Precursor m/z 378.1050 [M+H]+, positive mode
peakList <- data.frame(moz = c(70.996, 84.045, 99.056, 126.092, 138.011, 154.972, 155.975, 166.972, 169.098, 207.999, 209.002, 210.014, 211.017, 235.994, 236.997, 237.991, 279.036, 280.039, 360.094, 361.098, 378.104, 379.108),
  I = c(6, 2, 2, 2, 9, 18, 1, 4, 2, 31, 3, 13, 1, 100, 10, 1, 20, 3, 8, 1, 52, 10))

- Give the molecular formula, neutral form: C18H20ClN3O2S
- Precursor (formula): C18H21ClN3O2S+
- Give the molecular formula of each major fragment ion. 360.094 C18H19ClN3OS+, 279.036 C13H12ClN2OS+, 235.994 C11H7ClNOS+, 210.014 C10H9ClNS+, 207.999 C10H7ClNS+
- How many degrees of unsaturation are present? 10
- What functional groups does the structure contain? amide; lactam; benzene ring; thiazole; aryl chloride
- SMILES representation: Cc1nc(-c2cccc(Cl)c2)sc1C(=O)NC1CCN(C(C)C)C1=O
- Which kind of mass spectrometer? Bruker timsTOF Pro 2
- Which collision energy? stepped 20/40/60 eV
